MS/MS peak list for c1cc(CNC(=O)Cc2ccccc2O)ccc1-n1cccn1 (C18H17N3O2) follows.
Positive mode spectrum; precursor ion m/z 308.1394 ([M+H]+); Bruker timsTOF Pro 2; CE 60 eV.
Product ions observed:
[77.0390,0.39](C6H5+)  [79.0546,0.06](C6H7+)  [89.0387,0.14](C7H5+)  [90.0469,0.35](C7H6+)  [102.0466,0.05](C8H6+)  [103.0547,0.73](C8H7+)  [104.0497,0.07](C7H6N+)  [106.0656,0.07](C7H8N+)  [107.0492,0.14](C7H7O+)  [116.0500,0.03](C8H6N+)  [117.0575,0.08](C8H7N+)  [118.0646,0.05](C8H8N+)  [127.0547,0.35]  [128.0624,0.71]  [130.0657,1.00](C9H8N+)  [142.0529,0.09](C9H6N2+)  [145.0766,0.07](C9H9N2+)  [155.0608,0.05](C10H7N2+)  [156.0684,0.08](C10H8N2+)  [157.0767,0.79](C10H9N2+)
Ion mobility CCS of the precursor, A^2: 162.9
